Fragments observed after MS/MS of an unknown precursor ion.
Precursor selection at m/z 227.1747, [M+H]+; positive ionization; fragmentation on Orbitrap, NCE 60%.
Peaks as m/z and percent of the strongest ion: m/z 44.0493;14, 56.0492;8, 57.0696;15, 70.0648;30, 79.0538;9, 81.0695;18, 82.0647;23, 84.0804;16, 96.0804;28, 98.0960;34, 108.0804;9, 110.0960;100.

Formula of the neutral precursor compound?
C12H22N2O2
Compound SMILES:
CC(C)(C)OC(=O)N1CCCC2(CNC2)C1
What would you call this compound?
tert-butyl 2,6-diazaspiro[3.5]nonane-6-carboxylate
